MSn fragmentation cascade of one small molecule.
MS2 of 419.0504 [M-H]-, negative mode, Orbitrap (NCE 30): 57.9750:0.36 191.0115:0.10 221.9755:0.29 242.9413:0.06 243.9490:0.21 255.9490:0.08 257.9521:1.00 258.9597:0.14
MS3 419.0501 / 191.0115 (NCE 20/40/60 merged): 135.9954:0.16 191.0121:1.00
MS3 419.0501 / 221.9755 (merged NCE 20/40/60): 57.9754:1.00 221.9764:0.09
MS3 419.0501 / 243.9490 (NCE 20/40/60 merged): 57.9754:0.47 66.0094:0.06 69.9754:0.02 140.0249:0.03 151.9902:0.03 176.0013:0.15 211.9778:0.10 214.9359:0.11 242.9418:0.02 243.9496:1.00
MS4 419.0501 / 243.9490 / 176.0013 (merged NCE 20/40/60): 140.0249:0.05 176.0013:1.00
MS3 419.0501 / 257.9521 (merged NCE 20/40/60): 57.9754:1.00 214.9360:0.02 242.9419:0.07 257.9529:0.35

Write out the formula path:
C19H17Cl2N4OS-, minus C11H13ClOS gives C8H4ClN4-
Q: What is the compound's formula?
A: C19H18Cl2N4OS
Q: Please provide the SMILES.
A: Cc1cc(C)c(C(=O)CSc2nnc(-c3ccc(Cl)cc3Cl)n2N)c(C)c1
